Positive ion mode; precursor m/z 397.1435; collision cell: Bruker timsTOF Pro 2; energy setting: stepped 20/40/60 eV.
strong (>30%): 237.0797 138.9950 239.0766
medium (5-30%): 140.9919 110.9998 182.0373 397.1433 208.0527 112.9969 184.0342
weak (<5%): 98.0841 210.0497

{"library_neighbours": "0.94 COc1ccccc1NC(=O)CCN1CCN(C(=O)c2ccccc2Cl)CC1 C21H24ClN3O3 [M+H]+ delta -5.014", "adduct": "[M+H]+", "neutral_mass": "396.1353", "candidate_formulas": "C21H21ClN4O2 (+2.3 ppm), C15H23ClF2N4O4 (-3.4 ppm), C18H21FN2O7 (+7.4 ppm), C17H17ClN10 (+9.1 ppm); 157 CHNOPSFCl formulas within 10 ppm", "formula": "C21H21ClN4O2", "fragments": "237.0797 C12H14ClN2O+; 208.0527 C11H11ClNO+; 182.0373 C9H9ClNO+; 138.9950 C7H4ClO+; 110.9998 C6H4Cl+; 98.0841 C5H10N2+", "rdbe": "13", "smiles": "Cc1ccccc1-c1nnc(CN2CCN(C(=O)c3cccc(Cl)c3)CC2)o1"}
